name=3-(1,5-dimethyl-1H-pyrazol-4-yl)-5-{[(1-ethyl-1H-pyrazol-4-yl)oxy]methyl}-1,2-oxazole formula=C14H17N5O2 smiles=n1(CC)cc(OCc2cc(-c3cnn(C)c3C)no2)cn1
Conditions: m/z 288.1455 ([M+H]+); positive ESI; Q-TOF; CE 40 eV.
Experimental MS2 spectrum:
80.050, 8;
94.066, 5;
95.061, 5;
96.069, 5;
97.040, 4;
107.061, 12;
113.072, 8;
119.061, 4;
121.077, 12;
122.072, 28;
125.072, 5;
133.064, 9;
134.072, 84;
135.056, 4;
138.067, 4;
148.087, 100;
162.067, 27;
176.083, 12;
177.090, 12
Collision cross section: 175.4
